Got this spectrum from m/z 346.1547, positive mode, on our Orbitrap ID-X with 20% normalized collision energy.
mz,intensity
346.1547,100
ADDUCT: [M+H]+
FORMULA: C21H19N3O2
